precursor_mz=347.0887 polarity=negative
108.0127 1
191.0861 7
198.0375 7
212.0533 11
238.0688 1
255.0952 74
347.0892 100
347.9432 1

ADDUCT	[M-H]-
FORMULA	C14H18F2N2O4S
NAME	2-[(2R)-4-(ethanesulfonyl)-2-methylpiperazine-1-carbonyl]-4,6-difluorophenol
SMILES	CCS(=O)(=O)N1CCN(C(=O)c2cc(F)cc(F)c2O)C(C)C1
INSTRUMENT	Bruker timsTOF Pro 2
COLLISION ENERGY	20 eV
CCS	174.5
